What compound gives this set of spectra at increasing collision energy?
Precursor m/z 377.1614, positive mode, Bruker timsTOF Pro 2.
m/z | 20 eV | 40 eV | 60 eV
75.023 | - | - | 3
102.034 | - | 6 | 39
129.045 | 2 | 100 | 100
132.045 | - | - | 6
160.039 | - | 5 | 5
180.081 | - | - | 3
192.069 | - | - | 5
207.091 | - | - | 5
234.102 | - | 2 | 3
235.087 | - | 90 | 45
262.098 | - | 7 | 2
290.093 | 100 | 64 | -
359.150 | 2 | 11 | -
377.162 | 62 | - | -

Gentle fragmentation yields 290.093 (C17H12N3O2+) as the main ion, while stronger fragmentation makes 129.045 (C8H5N2+) the main ion.
Adduct	[M+H]+
Formula	C21H20N4O3
Smiles	Cc1ccc(NC(=O)c2cnc3ccccc3n2)cc1C(=O)N1CCOCC1
